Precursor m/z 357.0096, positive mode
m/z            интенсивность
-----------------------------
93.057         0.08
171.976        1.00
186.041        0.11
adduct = [M+H]+
formula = C14H9BrN6O
groups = nitrile, urea, benzene ring, aryl bromide
smiles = N#Cc1ccc(NC(=O)Nc2ccccc2Br)c2n[nH]nc12
instrument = Orbitrap ID-X
collision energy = 30% (normalized)
